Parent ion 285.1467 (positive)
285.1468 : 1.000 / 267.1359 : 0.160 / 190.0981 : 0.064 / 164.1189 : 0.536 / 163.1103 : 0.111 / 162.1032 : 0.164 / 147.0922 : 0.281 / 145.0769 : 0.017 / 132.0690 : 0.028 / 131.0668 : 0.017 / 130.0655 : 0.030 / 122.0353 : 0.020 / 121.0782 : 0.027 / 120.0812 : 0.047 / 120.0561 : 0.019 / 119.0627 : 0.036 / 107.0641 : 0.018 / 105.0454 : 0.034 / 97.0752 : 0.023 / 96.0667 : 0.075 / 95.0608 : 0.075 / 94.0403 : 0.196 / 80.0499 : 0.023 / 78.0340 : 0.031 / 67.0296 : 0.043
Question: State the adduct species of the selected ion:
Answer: [M+H]+
Question: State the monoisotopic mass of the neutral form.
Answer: 284.1386
Question: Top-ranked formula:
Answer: C14H16N6O
Question: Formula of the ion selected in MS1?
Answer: C14H17N6O+
Question: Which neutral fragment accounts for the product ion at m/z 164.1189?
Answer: C5H3N3O
Question: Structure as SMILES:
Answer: Nc1nccnc1C(=O)Nc1ccc(N2CCCC2)cn1
Question: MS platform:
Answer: Bruker timsTOF Pro 2
Question: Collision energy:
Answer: stepped 20/40/60 eV
Question: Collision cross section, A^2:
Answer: 165.4
